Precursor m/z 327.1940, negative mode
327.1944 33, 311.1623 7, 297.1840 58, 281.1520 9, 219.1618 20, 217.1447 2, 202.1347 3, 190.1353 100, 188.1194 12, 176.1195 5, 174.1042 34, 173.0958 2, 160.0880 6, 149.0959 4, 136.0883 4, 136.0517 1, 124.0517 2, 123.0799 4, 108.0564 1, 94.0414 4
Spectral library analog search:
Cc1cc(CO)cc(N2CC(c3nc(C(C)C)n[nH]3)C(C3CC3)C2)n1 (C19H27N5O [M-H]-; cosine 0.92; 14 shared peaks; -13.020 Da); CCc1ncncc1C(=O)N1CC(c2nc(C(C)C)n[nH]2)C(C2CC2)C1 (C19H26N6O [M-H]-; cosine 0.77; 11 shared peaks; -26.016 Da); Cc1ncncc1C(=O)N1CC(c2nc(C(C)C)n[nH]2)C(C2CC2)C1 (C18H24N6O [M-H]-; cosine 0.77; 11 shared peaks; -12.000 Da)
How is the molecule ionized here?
[M-H]-
Molecular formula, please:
C17H24N6O
Which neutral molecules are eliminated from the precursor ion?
CH2O (formaldehyde) to 297.1840
Rings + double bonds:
9
Which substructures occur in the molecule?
alcohol; pyrrolidine; pyrimidine
Deduced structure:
CC(C)c1n[nH]c(C2CN(c3nccc(CO)n3)CC2C2CC2)n1
Instrument:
Bruker timsTOF Pro 2
CE:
40 eV
Collision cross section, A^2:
189.3
